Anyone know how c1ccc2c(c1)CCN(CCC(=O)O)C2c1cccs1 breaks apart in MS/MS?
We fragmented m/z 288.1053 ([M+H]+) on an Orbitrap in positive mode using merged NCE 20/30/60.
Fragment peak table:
42.0337 0.103 "C2H4N+"; 84.0442 0.119 "C4H6NO+"; 97.0104 0.274 "C5H5S+"; 102.0548 0.122 "C4H8NO2+"; 115.0541 0.204 "C9H7+"
117.0697 0.154 "C9H9+"; 144.0807 0.515 "C10H10N+"; 165.0699 0.175; 186.0912 0.101 "C12H12NO+"; 199.0574 0.503 "C13H11S+"
204.1017 0.228 "C12H14NO2+"; 288.1049 1.000 "C16H18NO2S+"
